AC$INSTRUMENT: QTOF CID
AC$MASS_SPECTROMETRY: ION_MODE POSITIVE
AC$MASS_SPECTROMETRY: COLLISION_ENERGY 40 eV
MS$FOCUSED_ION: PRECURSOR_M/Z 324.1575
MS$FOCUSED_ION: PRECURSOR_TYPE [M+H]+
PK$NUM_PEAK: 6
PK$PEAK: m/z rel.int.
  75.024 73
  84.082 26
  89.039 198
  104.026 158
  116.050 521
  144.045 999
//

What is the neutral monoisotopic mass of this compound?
323.1495
Proposed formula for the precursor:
C16H18N7O+
Can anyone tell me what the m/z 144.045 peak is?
C9H6NO+
Precursor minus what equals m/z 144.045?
C7H12N6
Any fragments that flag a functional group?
84.082 = tetrahydropyridinium (piperidine type)
Composition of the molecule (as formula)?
C16H17N7O
Q: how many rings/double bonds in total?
12
Functional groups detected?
amide, benzene ring, piperidine
In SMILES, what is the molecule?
c1cc(C(=O)N2CCCCC2c2nnc[nH]2)ccc1-n1ccnn1
